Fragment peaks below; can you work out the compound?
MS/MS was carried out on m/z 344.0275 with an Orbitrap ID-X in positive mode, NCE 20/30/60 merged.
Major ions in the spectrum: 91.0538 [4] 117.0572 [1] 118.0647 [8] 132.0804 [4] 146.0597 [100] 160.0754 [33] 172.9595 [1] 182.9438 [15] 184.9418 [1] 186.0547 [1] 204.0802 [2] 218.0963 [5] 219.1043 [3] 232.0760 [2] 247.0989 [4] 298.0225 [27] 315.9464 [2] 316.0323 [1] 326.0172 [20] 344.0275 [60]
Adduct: [M+H]+
Formula: C17H14BrNO2
Smiles: CN1C(=O)C(CC(=O)c2ccc(Br)cc2)c2ccccc21
